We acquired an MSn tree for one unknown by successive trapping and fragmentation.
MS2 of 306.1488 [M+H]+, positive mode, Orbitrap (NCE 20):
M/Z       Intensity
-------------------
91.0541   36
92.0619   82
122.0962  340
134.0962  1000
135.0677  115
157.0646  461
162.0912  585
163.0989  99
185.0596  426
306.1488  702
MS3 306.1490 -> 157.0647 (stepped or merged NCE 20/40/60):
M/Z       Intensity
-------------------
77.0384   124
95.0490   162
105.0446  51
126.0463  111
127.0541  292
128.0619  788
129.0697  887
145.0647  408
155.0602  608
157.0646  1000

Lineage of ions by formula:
C20H20NO2+ -(C9H11NO)-> C11H9O+
1. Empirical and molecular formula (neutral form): C20H19NO2
2. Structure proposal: CCN(C(=O)COc1ccc2ccccc2c1)c1ccccc1
3. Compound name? N-ethyl-2-(2-naphthyloxy)-N-phenylacetamide
